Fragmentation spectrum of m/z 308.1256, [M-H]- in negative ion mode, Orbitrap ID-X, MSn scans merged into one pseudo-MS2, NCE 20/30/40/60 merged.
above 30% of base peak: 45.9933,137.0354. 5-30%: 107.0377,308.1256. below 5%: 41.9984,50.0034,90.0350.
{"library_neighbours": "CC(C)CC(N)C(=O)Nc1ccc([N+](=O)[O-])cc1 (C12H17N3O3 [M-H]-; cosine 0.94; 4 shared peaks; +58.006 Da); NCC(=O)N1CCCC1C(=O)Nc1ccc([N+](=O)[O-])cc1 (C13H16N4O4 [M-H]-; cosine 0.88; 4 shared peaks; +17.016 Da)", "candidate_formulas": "C14H19N3O5 (+1.3 ppm), C15H23N3S2 (-1.5 ppm), C12H21F2N3O2S (+2.0 ppm), C9H20ClF4N5 (-4.7 ppm); 16 CHNOPSFCl formulas within 5 ppm", "formula": "C14H19N3O5", "fragments": "137.0354 C6H5N2O2-; 107.0377 C6H5NO-; 90.0350 C6H4N-; 50.0034 C3N-; 45.9933 NO2-", "smiles": "C1(O)CC(CO)N(CCC(=O)Nc2ccccc2[N+](=O)[O-])C1"}
